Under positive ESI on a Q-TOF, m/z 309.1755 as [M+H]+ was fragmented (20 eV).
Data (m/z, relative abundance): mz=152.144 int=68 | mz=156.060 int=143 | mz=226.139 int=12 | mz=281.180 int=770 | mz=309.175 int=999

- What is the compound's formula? C15H24N4OS
- What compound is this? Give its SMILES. C1CCCC(CC2C(=O)NCCN2c2nc(CC)ns2)C1
